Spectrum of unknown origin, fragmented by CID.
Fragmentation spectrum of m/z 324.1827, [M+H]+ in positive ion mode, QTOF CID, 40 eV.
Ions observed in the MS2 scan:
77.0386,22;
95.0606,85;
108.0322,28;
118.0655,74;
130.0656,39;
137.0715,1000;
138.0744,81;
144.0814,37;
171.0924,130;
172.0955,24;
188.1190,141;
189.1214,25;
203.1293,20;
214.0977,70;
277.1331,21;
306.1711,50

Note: [M+H]+ assumed; M = 324.1827 - 1.0073 = 323.1754 Da.
Searched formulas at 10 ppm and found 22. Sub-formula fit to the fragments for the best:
C15H22FN5O2 -1.0 ppm, 87%
C18H21N5O +2.5 ppm, 90%
C15H25N5OS -7.9 ppm, 85%
In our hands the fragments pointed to C18H21N5O: +2.5 ppm, RDBE 11.
Fragment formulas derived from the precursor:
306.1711 C18H20N5+, loss of water (H2O)
214.0977 C12H12N3O+, loss of C6H10N2
188.1190 C11H14N3+, loss of C7H8N2O
171.0924 C11H11N2+, loss of C7H11N3O
137.0715 C7H9N2O+, loss of C11H13N3
95.0606 C5H7N2+, loss of C13H15N3O
Matched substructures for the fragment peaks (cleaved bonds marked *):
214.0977 *C(=O)Nc1c(C)nn(-c2ccccc2)c1C
188.1190 *Nc1c(C)nn(-c2ccccc2)c1C
171.0924 *c1c(C)nn(-c2ccccc2)c1C
137.0715 *C(=O)c1cc(CCC)n[nH]1
Annotation: CCCc1cc(C(=O)Nc2c(C)nn(-c3ccccc3)c2C)[nH]n1, C18H21N5O
